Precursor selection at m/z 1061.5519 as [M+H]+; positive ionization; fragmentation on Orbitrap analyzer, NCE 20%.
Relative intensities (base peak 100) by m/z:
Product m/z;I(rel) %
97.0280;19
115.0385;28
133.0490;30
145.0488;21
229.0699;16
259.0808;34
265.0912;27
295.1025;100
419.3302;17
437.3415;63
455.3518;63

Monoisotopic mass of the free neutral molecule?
1060.5454
Formula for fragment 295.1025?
C11H19O9+
m/z 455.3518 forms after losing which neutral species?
C22H38O19
MolecularFormula:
C52H84O22
What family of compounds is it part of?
Lipids and lipid-like molecules > Prenol lipids
Connectivity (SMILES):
CC1(C=O)CCC23COC4(CCC5C6(C)CCC(OC7OCC(OC8OC(CO)C(O)C(O)C8OC8OCC(O)C(O)C8O)C(O)C7OC7OC(CO)C(O)C(O)C7O)C(C)(C)C6CCC5(C)C4(C)CC2O)C3C1
Structure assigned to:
Ardisiacrispin A
